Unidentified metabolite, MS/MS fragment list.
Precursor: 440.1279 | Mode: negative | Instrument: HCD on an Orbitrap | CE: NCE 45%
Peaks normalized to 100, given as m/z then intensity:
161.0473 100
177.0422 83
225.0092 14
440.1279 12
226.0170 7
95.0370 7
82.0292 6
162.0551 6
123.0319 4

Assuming [M-H]-, what neutral mass results? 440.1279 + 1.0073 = 441.1352 Da.
Formula: C22H23N3O5S, -1.5 ppm, RDBE 13 (one of 118 candidates at 5 ppm).
Here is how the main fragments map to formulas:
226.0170 C9H8NO4S-, loss of C13H14N2O
225.0092 C9H7NO4S-, loss of C13H15N2O
162.0551 C9H8NO2-, loss of C13H14N2O3S
161.0473 C9H7NO2-, loss of C13H15N2O3S
95.0370 C5H5NO-, loss of C17H17N2O4S
82.0292 C4H4NO-, loss of C18H18N2O4S
Substructure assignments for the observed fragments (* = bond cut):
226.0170 *S(=O)(=O)c1cc2c(cc1C)NC(=O)CO2
225.0092 *S(=O)(=O)c1cc2c(cc1C)NC(=O)CO2
162.0551 *c1cc2c(cc1C)NC(=O)CO2
161.0473 *c1cc2c(cc1C)NC(=O)CO2
The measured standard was 7-{[2-(2,3-DIHYDRO-1H-INDOLE-1-CARBONYL)PYRROLIDIN-1-YL]SULFONYL}-6-METHYL-3,4-DIHYDRO-2H-1,4-BENZOXAZIN-3-ONE (C22H23N3O5S), SMILES Cc1cc2c(cc1S(=O)(=O)N1CCCC1C(=O)N1CCc3ccccc31)OCC(=O)N2.
